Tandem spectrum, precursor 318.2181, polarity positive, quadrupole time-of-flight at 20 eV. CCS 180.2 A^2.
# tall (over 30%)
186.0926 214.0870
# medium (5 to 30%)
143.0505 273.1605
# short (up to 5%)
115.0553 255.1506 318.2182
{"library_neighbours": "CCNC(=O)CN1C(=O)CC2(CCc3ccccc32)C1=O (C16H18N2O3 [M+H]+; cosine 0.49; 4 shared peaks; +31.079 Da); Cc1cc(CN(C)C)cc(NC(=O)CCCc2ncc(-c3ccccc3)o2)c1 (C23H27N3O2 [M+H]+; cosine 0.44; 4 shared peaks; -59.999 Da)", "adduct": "[M+H]+", "formula": "C18H27N3O2", "fragments": "273.1605 C16H21N2O2+, 214.0870 C13H12NO2+, 186.0926 C12H12NO+, 143.0505 C10H7O+", "neutral_losses": "C2H7N (dimethylamine or ethylamine) to 273.1605", "smiles": "C(CC)NC(=O)C(C)NC(=O)C1(N(C)C)CCc2ccccc21"}
